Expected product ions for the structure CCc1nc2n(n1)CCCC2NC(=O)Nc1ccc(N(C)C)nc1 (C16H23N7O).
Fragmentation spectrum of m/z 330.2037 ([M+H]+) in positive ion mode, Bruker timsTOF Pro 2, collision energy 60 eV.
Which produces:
# BIG PEAKS (>30%)
68.0497 121.0400 149.0591 150.1035 164.0828
# MID-SIZE PEAKS (5-30%)
83.0605 95.0604 120.0320 123.0794 136.0872 148.0511 162.0672
